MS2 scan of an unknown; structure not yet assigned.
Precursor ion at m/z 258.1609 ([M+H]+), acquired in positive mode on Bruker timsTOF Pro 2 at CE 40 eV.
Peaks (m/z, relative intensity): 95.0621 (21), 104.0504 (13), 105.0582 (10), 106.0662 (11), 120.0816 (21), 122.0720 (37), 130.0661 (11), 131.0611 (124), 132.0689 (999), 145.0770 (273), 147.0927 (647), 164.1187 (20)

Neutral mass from [M+H]+: 258.1609 - 1.0073 = 257.1536 Da.
We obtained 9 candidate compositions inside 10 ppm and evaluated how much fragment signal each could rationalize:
C12H20FN3O2 -1.3 ppm, 4%
C15H19N3O +3.2 ppm, 98%
C8H16FN9 +9.2 ppm, 93%
The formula C15H19N3O best accounts for the observed fragments, at +3.2 ppm and RDBE 8.
Main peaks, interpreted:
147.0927 C9H11N2+, loss of C6H9NO
145.0770 C9H9N2+, loss of C6H11NO
132.0689 C8H8N2+, loss of C7H12NO
131.0611 C8H7N2+, loss of C7H13NO
122.0720 C6H8N3+, loss of C9H12O
Verdict: Cc1ccnc(C(NC(=O)C2CC=CC2)C2CC2)n1 (formula C15H19N3O).
